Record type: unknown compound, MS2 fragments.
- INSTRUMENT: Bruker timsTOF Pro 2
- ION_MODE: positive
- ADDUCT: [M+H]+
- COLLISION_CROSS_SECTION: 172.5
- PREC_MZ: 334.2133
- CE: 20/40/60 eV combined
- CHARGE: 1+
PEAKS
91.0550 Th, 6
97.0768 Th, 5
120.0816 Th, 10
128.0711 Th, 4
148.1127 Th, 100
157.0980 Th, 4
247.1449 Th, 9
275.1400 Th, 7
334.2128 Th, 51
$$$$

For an [M+H]+ ion, the uncharged species has mass 334.2133 - 1.0073 = 333.2060 Da.
Tolerance 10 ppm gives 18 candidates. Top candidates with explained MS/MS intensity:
C11H27N9OS +0.3 ppm, 97%
C18H27N3O3 +2.3 ppm, 100%
C12H28N7O2P +5.4 ppm, 100%
C11H24FN9O2 +7.0 ppm, 100%
Rather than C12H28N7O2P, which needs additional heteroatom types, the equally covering C18H27N3O3 is selected (+2.3 ppm, RDBE 7).
Fragment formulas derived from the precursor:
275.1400 C15H19N2O3+, loss of C3H9N
247.1449 C14H19N2O2+, loss of C4H9NO
148.1127 C10H14N+, loss of C8H14N2O3
120.0816 C8H10N+, loss of C10H18N2O3
91.0550 C7H7+, loss of C11H21N3O3; benzyl/tropylium
These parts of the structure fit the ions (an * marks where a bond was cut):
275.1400 *C(C(=O)N1CCCN(C(=O)OC)CC1)c1ccccc1
247.1449 *C(=O)N1CCCN(C(=O)C(*)c2ccccc2)CC1
148.1127 *C(c1ccccc1)N(C)CC
120.0816 *C(c1ccccc1)N(*)C
Formula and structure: C18H27N3O3; CCN(C)C(C(=O)N1CCCN(C(=O)OC)CC1)c1ccccc1
